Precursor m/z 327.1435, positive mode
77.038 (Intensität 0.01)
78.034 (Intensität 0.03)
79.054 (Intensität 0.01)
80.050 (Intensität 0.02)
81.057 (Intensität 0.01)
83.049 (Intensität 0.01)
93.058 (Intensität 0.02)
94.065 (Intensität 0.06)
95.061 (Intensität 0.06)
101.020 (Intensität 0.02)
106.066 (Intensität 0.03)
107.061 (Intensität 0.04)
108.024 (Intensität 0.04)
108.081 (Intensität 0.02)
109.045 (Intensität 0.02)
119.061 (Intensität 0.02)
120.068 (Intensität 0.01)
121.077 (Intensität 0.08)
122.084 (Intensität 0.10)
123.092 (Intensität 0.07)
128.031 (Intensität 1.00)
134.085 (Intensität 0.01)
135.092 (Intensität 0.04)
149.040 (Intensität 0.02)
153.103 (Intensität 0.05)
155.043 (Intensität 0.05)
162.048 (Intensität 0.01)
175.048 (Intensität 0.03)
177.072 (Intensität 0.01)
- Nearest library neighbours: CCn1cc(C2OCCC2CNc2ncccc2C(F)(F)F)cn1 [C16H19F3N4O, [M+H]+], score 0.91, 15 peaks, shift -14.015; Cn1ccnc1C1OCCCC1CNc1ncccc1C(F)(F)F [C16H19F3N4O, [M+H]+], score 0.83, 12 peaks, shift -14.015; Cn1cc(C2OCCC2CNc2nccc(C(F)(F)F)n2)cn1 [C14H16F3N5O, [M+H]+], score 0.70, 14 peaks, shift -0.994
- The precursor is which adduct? [M+H]+
- Formula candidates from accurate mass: C11H23ClN4O5 (+1.6 ppm), C15H17F3N4O (+2.4 ppm), C12H19ClN8O (-2.5 ppm), C13H22N6S2 (+4.6 ppm), C10H20F2N6O2S (+7.9 ppm); 46 CHNOPSFCl formulas within 10 ppm
- Identify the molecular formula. C15H17F3N4O
- Detected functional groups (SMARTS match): pyridine, pyrazole, trifluoromethyl
- Putative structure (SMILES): Cn1nccc1C1OCCC1CNc1ncccc1C(F)(F)F
- Known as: N-{[(2R,3S)-2-(1-methyl-1H-pyrazol-5-yl)oxolan-3-yl]methyl}-3-(trifluoromethyl)pyridin-2-amine
- MS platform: Bruker timsTOF Pro 2
- Which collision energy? 60 eV
- CCS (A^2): 167.1
